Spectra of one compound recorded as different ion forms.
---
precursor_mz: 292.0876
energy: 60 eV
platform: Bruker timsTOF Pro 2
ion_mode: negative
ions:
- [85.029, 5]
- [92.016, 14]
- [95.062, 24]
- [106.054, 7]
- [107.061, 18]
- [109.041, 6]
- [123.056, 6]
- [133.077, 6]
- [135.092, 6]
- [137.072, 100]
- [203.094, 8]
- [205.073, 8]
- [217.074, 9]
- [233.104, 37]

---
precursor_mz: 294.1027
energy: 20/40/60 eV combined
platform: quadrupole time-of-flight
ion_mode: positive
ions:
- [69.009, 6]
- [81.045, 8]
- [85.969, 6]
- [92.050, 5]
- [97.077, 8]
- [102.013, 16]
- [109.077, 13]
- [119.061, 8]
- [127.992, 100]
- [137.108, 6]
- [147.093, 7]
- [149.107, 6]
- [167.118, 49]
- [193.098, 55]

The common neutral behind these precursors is 293.0949 from 292.0876 as [M-H]-, 293.0954 from 294.1027 as [M+H]+.
1. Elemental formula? C12H15N5O2S
2. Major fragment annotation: from the [M+H]+ precursor, 193.098 C10H13N2O2+; 167.118 C9H15N2O+; 127.992 C3H2N3OS+; 109.077 C6H9N2+; 102.013 C2H4N3S+
3. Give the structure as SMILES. CCn1cc(C2OCCC2C(=O)Nc2nncs2)cn1
4. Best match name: (2S,3S)-2-(1-ethyl-1H-pyrazol-4-yl)-N-(1,3,4-thiadiazol-2-yl)oxolane-3-carboxamide
